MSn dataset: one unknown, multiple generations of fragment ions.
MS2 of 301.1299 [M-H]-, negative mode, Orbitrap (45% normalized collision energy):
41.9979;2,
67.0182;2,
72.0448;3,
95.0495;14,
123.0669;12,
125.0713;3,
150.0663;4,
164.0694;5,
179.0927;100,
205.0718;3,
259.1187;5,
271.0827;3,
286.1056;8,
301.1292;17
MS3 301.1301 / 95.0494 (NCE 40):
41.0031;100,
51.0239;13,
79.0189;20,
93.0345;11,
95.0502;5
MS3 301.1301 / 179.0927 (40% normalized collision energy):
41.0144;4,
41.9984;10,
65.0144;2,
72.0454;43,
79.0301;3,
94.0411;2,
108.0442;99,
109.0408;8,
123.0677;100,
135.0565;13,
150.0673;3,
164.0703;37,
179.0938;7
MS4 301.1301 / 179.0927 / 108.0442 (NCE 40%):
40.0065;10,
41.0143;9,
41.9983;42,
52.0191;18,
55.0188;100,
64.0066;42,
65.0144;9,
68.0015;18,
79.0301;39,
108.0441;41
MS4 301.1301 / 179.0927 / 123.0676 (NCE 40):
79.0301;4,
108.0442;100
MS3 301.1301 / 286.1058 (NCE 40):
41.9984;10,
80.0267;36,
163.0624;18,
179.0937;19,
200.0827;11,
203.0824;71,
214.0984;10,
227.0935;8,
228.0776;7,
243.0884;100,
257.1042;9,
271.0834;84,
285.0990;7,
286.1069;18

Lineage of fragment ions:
C15H17N4O3-, minus C9H10N4O2 gives C6H7O-
C15H17N4O3-, minus C7H6O2 gives C8H11N4O-, minus C4H7O gives C4H4N4-
C15H17N4O3-, minus C7H6O2 gives C8H11N4O-, minus C3H4O gives C5H7N4-
C15H17N4O3-, minus CH3 gives C14H14N4O3-
FORMULA	C15H18N4O3
SMILES	n1c(NC(=O)c2cc(C)oc2C)c2c(n1C)NC(=O)C(C)C2
